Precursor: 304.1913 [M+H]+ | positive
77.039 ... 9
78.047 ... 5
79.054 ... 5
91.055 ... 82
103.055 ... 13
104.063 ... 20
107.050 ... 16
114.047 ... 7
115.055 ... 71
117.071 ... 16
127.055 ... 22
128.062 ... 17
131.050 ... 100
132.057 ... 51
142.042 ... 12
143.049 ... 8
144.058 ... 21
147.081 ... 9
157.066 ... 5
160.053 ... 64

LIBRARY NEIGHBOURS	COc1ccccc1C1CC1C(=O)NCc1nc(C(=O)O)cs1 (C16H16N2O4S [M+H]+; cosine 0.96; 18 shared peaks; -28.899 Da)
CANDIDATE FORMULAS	C11H25N7OS (-0.3 ppm), C18H25NO3 (+1.9 ppm), C12H26N5O2P (+5.3 ppm), C16H22FN5 (-6.3 ppm); 12 CHNOPSFCl formulas within 10 ppm
FORMULA	C18H25NO3
GROUPS	amide, methoxy, benzene ring, morpholine
SMILES	O1C(C)CN(C(=O)C2CC2c2ccccc2OC)CC1(C)C
INSTRUMENT	Bruker timsTOF Pro 2
COLLISION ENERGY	60 eV
CCS	173.3
